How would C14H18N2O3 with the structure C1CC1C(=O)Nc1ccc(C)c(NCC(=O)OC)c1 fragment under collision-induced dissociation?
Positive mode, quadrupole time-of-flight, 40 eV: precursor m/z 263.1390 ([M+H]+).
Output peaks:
69.034: 0.04; 106.066: 0.07; 107.073: 0.06; 108.081: 0.03; 121.077: 0.05; 122.085: 0.19; 135.093: 1.00; 136.076: 0.05; 203.119: 0.04.
